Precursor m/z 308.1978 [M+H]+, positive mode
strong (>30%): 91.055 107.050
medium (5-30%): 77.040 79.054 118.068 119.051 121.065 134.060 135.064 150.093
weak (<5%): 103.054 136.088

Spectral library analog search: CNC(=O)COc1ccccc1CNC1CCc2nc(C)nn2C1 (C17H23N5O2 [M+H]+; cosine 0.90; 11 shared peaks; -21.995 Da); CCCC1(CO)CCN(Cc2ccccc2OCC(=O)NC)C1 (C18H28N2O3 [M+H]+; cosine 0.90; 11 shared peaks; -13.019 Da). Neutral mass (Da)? 307.1896. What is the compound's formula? C16H25N3O3. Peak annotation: 107.050 C7H7O+, 91.055 C7H7+, 77.040 C6H5+. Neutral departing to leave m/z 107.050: C9H19N3O2. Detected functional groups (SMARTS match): amide; secondary amine; tertiary amine; benzene ring; morpholine. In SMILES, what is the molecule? c1cccc(OCC(=O)NC)c1CNCC1CN(C)CCO1. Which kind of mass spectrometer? Bruker timsTOF Pro 2. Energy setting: 60 eV. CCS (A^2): 172.6.
